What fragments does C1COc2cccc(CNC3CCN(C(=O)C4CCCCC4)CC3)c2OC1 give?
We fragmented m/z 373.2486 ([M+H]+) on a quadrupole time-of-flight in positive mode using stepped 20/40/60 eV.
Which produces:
163.0764:100 373.2499:31 135.0449:29 107.0498:6 77.0388:5 117.0705:4 79.0545:4 123.0449:3
Ion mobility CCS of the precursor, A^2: 193.9
